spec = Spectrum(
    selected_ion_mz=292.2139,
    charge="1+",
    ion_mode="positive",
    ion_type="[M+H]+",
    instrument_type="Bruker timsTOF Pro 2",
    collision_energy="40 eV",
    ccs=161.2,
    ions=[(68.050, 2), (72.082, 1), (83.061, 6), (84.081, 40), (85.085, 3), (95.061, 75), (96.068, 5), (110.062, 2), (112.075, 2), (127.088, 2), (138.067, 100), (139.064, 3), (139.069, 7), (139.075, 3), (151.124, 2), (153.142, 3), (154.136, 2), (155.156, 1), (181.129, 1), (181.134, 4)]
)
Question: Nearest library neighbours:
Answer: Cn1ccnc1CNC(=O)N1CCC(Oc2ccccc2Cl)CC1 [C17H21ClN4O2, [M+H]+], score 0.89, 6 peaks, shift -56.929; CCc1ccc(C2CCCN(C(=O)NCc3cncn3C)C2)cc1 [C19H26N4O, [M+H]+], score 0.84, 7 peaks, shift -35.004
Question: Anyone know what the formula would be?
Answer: C15H25N5O
Question: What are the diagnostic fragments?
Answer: 84.081 = tetrahydropyridinium (piperidine type)
Question: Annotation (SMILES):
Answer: C(NC(=O)N1CCCC(N2CCCC2)C1)c1cncn1C
